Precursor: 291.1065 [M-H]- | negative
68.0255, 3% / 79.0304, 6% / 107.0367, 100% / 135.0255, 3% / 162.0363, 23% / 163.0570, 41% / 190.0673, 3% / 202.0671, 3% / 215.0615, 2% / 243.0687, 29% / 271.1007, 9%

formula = C14H14F2N4O
groups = amide; benzene ring; aryl fluoride
smiles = c1(F)cc(F)ccc1C1(NC(=O)Cn2ccnn2)CCC1
instrument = Bruker timsTOF Pro 2
collision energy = 20 eV
ccs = 163.7
